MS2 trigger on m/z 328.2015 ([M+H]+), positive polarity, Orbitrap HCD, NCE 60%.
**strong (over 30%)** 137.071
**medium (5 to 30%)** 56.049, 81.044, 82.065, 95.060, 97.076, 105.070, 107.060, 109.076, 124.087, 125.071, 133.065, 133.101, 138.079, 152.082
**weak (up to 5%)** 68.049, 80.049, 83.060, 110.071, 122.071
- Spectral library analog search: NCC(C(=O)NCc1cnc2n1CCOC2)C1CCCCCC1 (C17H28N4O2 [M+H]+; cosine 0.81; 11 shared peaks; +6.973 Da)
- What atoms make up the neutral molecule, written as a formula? C19H25N3O2
- What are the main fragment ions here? 152.082 C7H10N3O+, 137.071 C7H9N2O+, 109.076 C6H9N2+
- Structure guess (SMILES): CC(C)c1ccc(CCC(=O)NCc2cnc3n2CCOC3)cc1
